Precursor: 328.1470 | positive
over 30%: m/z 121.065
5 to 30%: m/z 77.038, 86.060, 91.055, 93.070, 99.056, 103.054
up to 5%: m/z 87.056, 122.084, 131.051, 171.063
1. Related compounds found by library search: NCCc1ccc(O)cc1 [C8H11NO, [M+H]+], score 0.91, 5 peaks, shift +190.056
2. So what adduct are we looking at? [M+H]+
3. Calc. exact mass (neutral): 327.1394
4. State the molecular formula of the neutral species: C15H19F2N3O3
5. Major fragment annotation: 121.065 C8H9O+; 103.054 C8H7+; 77.038 C6H5+
6. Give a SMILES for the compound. CC(NC(=O)N1CCNC(=O)CC1)c1ccc(OC(F)F)cc1
7. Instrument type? Bruker timsTOF Pro 2
8. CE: 60 eV
9. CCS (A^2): 171.6
